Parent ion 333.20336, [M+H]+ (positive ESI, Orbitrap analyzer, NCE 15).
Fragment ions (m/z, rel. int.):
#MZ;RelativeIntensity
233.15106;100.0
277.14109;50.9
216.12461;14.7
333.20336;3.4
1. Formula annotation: C16H24N6O2
2. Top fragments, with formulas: 277.14109 C12H17N6O2+; 233.15106 C11H17N6+; 216.12461 C11H14N5+
3. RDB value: 8
4. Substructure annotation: carbamate; piperidine
5. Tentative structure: C1(NC(=O)OC(C)(C)C)CCN(c2nccn3c(C)nnc23)CC1
